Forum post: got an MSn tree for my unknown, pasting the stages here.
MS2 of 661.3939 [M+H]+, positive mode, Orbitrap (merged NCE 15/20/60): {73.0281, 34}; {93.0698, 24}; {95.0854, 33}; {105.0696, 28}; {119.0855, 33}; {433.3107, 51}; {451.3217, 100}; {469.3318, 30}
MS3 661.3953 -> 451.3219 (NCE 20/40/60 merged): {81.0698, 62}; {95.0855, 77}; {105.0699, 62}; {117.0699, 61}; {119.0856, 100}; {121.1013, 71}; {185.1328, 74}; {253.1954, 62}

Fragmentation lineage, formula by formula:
C37H57O10+ -(C7H14O7)-> C30H43O3+
Molecular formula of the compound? C37H56O10. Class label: Cycloartanols and derivatives. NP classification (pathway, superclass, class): Terpenoids > Triterpenoids. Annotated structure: CC(=O)OC1CC23CC24CCC(OC2OCC(O)C(O)C2O)C(C)(C)C4CCC3C2(C)CC3OC4(CC(C)C3C12C)OCC1(C)OC14.
